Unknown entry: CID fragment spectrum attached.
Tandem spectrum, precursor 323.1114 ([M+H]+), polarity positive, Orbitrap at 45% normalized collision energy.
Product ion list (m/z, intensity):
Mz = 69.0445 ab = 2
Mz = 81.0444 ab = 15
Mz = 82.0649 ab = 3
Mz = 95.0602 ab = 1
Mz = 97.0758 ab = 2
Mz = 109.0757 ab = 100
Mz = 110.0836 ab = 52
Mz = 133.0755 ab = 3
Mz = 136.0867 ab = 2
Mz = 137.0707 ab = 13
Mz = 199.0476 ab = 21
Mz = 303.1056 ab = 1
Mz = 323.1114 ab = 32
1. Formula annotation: C15H13F3N4O
2. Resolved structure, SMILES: CCc1nccn1Cc1nc(-c2cccc(C(F)(F)F)c2)no1
3. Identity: 5-[(2-ethyl-1H-imidazol-1-yl)methyl]-3-[3-(trifluoromethyl)phenyl]-1,2,4-oxadiazole
